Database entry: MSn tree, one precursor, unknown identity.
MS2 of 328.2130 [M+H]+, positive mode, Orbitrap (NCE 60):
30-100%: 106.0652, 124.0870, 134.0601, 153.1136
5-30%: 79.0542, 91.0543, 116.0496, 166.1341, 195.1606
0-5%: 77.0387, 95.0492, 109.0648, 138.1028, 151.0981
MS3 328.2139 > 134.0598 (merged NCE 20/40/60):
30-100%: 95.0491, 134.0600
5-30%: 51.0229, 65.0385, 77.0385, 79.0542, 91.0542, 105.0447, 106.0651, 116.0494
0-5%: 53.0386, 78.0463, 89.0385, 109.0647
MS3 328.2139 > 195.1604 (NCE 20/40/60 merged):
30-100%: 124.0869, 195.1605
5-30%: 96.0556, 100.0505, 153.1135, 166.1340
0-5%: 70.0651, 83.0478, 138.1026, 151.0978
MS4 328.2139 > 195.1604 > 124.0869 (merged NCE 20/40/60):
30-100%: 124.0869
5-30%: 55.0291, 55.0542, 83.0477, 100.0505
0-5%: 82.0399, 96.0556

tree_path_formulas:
C18H26N5O+ -(C10H18N4)-> C8H8NO+
C18H26N5O+ -(C8H7NO)-> C10H19N4+ -(C4H9N)-> C6H10N3+
Molecular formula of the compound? C18H25N5O
Structure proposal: CNc1ccccc1C(=O)N1CCCC(c2nncn2C(C)C)C1
What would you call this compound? N-methyl-2-{3-[4-(propan-2-yl)-4H-1,2,4-triazol-3-yl]piperidine-1-carbonyl}aniline
